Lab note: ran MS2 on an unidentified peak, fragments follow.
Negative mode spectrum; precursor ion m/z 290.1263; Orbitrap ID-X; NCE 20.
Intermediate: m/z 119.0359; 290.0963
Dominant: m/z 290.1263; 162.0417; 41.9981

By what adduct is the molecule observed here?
[M-H]-
Which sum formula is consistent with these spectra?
C13H17N5O3
Top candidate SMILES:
N(CC(CC)(CC)C(=O)O)C(=O)c1nc2ncccn2n1
